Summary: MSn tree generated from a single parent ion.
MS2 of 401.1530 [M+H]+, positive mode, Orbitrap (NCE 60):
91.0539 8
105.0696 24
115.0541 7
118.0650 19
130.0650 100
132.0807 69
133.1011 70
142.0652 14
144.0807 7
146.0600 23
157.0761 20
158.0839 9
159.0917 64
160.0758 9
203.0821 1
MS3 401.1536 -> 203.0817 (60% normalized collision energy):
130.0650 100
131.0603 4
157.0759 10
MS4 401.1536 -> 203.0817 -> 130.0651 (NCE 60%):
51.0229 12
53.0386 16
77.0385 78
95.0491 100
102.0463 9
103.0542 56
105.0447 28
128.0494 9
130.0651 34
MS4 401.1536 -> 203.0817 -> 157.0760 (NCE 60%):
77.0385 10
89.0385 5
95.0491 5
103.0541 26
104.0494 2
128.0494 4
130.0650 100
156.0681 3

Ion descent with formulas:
C21H25N2O4S+ -(C10H14O2S)-> C11H11N2O2+ -(C2H3NO2)-> C9H8N+
C21H25N2O4S+ -(C10H14O2S)-> C11H11N2O2+ -(CH2O2)-> C10H9N2+
{"formula": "C21H24N2O4S", "class": "Benzene and substituted derivatives / Benzenesulfonamides", "smiles": "Cc1cc(C)c(C)c(S(=O)(=O)NC(Cc2c[nH]c3ccccc23)C(=O)O)c1C"}
